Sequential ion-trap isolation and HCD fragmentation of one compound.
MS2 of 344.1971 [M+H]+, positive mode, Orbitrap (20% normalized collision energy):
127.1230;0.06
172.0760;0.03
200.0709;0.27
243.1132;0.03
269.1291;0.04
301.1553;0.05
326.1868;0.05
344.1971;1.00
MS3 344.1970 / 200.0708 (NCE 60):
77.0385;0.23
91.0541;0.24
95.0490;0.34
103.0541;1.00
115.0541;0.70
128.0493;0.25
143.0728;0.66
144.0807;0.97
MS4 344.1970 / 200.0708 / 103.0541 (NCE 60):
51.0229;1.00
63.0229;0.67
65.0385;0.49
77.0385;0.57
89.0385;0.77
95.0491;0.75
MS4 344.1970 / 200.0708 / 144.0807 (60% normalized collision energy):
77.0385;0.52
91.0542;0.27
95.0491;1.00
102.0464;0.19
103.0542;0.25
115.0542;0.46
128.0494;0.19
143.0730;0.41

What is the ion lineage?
C19H26N3O3+, minus C7H16N2O gives C12H10NO2+, minus C2O2 gives C10H10N+
Question: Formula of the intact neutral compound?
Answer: C19H25N3O3
Question: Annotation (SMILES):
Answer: Cc1c(C(=O)N2CCN(CC(C)O)CC2)c2ccccc2n(C)c1=O
